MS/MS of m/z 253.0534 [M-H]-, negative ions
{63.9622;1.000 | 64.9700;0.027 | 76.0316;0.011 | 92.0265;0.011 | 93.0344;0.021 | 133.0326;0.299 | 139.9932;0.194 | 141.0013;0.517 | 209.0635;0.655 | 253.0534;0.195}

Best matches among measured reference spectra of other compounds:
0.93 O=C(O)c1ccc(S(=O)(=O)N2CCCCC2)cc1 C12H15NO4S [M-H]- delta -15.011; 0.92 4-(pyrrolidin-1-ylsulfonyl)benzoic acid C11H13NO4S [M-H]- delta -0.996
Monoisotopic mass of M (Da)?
254.0613
Possible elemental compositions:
C5H9ClF2N8 (0.0 ppm), C13H7FN4O (+1.1 ppm), C12H14O4S (-2.4 ppm); 10 CHNOPSFCl formulas within 5 ppm
Elemental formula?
C12H14O4S
Major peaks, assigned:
209.0635 C11H13O2S-, 141.0013 C6H5O2S-, 139.9932 C6H4O2S-, 133.0326 C5H9O2S-, 63.9622 O2S-
Structure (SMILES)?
O=C(O)c1ccc(S(=O)(=O)C2CCCC2)cc1
Instrument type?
Orbitrap ID-X, MSn scans merged into one pseudo-MS2
CE:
NCE 20/30/40/60 merged
